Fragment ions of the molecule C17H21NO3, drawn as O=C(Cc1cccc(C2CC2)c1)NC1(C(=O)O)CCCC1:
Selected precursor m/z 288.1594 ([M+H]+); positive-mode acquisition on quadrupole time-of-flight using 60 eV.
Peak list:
67.055 15 C5H7+
84.081 100 C5H10N+
91.055 98 C7H7+
115.055 49 C9H7+
116.062 58 C9H8+
128.063 10 C10H8+
129.070 17 C10H9+
131.087 26 C10H11+
